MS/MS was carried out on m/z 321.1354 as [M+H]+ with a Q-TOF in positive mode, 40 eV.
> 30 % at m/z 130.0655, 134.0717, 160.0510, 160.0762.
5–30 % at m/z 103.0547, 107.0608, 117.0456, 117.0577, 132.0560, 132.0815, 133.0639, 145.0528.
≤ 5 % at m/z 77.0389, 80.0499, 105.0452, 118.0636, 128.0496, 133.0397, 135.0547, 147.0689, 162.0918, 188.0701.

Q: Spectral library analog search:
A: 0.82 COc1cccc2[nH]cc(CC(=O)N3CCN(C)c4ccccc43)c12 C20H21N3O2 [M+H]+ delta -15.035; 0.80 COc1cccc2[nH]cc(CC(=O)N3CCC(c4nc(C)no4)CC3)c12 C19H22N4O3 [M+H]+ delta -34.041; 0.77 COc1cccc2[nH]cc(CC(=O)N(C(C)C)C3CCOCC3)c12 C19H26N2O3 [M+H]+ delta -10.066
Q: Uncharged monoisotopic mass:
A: 320.1273
Q: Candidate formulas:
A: C11H16N10S (+0.3 ppm), C14H25Cl2F3 (-1.3 ppm), C18H16N4O2 (+2.5 ppm), C17H21ClN2O2 (-3.2 ppm); 50 CHNOPSFCl formulas within 10 ppm
Q: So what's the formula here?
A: C18H16N4O2
Q: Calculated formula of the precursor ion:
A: C18H17N4O2+
Q: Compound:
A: N-(1H-indazol-7-yl)-2-(4-methoxy-1H-indol-3-yl)acetamide
Q: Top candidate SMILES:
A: O=C(Cc1c[nH]c2cccc(OC)c12)Nc1cccc2cn[nH]c12
